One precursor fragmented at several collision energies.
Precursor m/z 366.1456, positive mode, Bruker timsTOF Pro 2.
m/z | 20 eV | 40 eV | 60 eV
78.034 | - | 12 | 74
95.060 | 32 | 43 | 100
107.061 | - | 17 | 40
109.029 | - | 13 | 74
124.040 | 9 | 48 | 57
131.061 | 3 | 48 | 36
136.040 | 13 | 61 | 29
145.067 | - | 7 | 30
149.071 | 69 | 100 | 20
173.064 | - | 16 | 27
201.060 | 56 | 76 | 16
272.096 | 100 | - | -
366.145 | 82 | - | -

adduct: [M+H]+
fragments: 149.071 C8H9N2O+, 145.067 C10H9O+, 136.040 C7H6NO2+, 131.061 C8H7N2+, 124.040 C6H6NO2+, 109.029 C6H5O2+, 107.061 C6H7N2+, 95.060 C5H7N2+
formula: C20H19N3O4
smiles: O=C(CCNC(=O)c1occc1COc1ccccc1)Nc1ccccn1
